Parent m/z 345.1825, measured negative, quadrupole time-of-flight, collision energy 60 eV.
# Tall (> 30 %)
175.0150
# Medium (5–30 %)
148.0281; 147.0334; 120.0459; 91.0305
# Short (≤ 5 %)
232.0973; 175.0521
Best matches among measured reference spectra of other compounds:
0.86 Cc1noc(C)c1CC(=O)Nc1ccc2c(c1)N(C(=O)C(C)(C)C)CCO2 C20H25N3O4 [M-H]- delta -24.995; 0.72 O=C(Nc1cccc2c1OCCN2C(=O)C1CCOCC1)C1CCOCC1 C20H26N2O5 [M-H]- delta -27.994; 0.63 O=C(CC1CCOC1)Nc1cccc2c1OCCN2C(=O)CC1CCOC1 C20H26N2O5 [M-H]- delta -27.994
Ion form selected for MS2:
[M-H]-
Possible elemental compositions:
C19H26N2O4 (+1.5 ppm), C9H24F2N8O4 (+2.7 ppm), C9H28Cl2N10 (+6.4 ppm), C18H29F2O2P (+7.1 ppm); 39 CHNOPSFCl formulas within 10 ppm
Determine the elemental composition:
C19H26N2O4
Predicted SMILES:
CC(C)(C)C(=O)N1CCOc2ccc(NC(=O)C3CCOCC3)cc21
